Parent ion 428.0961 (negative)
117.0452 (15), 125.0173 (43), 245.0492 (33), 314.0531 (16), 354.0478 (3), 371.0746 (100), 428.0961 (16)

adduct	[M-H]-
candidate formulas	C19H18F3NO7 (-0.4 ppm), C18H19N7O2S2 (-1.8 ppm), C22H17F2NO6 (+2.3 ppm), C14H27ClF3NO4S2 (+2.7 ppm), C11H26Cl2FN5O5S (+4.2 ppm); 122 CHNOPSFCl formulas within 5 ppm
formula	C18H19N7O2S2
smiles	CNC(=O)NC(=O)CSc1nnc(CSc2ccc(C)nn2)n1-c1ccccc1
instrument	Orbitrap ID-X
collision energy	NCE 15%
